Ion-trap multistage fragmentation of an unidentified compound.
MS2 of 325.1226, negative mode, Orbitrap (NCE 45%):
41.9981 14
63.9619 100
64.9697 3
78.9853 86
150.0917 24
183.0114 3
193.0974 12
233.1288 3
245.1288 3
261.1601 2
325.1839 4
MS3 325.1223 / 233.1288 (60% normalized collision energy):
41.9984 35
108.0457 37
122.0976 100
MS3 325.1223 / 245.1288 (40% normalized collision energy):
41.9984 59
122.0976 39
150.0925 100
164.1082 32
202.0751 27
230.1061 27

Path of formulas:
C15H21N2O4S-, minus C2H4O2S gives C13H17N2O2-
C15H21N2O4S-, minus CH4O2S gives C14H17N2O2-
- Give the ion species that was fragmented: [M-H]-
- Proposed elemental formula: C15H22N2O4S
- Proposed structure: CC(C)Cc1cc(C(=O)NC2(C)CCS(=O)(=O)C2)cc(=O)[nH]1
